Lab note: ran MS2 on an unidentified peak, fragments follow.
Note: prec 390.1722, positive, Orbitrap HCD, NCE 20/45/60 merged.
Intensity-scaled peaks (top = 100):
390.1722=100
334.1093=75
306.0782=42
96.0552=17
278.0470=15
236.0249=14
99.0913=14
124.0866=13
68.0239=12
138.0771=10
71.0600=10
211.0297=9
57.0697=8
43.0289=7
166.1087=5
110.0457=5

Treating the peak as [M+H]+ leaves a neutral of 390.1722 - 1.0073 = 389.1649 Da.
Taking C14H21F6N5O from the 44 candidates at 5 ppm (-0.3 ppm error, RDBE 4).
Fragment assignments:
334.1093 C10H14F6N5O+, loss of C4H8
306.0782 C8H10F6N5O+, loss of C6H12
166.1087 C7H12N5+, loss of C7H10F6O
57.0697 C4H9+, loss of C10H13F6N5O; butyl cation
Each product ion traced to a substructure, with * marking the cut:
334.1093 *Nc1nc(OC(C(F)(F)F)C(F)(F)F)nc(N(CC)CC)n1
166.1087 *Nc1nc(*)nc(N(CC)CC)n1
57.0697 *C(C)CC
The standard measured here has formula C14H21F6N5O and structure c1(OC(C(F)(F)F)C(F)(F)F)nc(NC(C)CC)nc(N(CC)CC)n1.
